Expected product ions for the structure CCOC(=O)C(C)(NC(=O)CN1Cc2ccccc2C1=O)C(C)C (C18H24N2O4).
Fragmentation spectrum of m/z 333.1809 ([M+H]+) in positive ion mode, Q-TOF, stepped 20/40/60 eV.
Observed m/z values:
313.1551:3;259.1446:6;186.0554:10;174.0554:39;158.0606:4;146.0604:100;130.0652:6;119.0495:8;118.0650:2;103.0544:3;91.0545:15
